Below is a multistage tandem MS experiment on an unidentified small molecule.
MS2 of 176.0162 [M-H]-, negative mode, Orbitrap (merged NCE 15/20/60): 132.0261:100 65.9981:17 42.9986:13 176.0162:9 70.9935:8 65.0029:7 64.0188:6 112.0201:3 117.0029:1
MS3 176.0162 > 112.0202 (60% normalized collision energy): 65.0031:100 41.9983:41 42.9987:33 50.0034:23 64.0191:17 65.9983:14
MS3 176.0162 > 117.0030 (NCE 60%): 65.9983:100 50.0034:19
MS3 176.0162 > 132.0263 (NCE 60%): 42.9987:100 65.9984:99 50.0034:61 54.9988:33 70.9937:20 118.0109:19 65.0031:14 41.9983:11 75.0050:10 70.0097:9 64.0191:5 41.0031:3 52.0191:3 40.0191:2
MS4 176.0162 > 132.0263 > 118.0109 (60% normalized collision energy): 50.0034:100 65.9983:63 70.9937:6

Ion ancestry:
C6H4F2NO3- -(CHFO2)-> C5H3FNO-
C6H4F2NO3- -(C2H3O2)-> C4HF2NO-
C6H4F2NO3- -(CO2)-> C5H4F2NO- -(CH2)-> C4H2F2NO-
- What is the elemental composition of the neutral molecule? C6H5F2NO3
- Predicted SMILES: Cc1noc(C(F)F)c1C(=O)O
